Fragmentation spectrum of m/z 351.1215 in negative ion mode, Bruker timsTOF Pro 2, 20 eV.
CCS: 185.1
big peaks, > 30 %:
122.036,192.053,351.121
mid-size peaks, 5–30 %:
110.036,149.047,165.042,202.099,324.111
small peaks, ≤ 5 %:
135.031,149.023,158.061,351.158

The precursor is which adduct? [M-H]-. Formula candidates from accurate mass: C17H16N6O3 (+1.1 ppm), C13H25Cl2F3N2O (-2.3 ppm), C10H24F3N4O2PS (-6.2 ppm), C17H21FN2O3S (+8.8 ppm); 86 CHNOPSFCl formulas within 10 ppm. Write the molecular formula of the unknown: C17H16N6O3. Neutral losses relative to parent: CHN (hydrogen cyanide) to 324.111. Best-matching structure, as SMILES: O=C(Cn1ncn2nccc2c1=O)NC1CC(=O)N(c2ccccc2)C1. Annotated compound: N-(5-oxo-1-phenylpyrrolidin-3-yl)-2-{4-oxo-4H,5H-pyrazolo[1,5-d][1,2,4]triazin-5-yl}acetamide.
